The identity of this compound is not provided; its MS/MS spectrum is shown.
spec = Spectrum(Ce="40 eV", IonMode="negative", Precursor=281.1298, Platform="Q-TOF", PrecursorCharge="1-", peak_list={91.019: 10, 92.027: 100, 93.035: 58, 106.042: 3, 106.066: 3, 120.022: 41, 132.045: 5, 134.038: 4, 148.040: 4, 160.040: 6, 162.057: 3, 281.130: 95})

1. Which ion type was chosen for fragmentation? [M-H]-
2. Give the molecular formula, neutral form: C17H18N2O2
3. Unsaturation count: 10
4. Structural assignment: O=C(c1ccc(O)cc1)N1CCN(c2ccccc2)CC1
